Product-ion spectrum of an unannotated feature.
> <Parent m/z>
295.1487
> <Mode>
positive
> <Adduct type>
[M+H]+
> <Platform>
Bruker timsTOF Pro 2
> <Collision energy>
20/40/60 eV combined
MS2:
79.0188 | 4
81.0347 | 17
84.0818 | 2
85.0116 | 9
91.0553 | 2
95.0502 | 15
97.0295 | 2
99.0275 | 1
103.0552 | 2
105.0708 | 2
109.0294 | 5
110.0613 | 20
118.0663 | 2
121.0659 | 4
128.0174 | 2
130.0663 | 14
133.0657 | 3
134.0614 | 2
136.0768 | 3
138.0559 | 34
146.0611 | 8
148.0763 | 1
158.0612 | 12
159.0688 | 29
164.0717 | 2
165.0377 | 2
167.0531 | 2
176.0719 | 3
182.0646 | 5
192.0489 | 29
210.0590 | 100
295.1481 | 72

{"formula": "C15H22N2O2S", "groups": "amide, tertiary amine, thioether, piperidine, furan", "smiles": "O=C(NCC1CSC1)c1ccc(CN2CCCCC2)o1"}
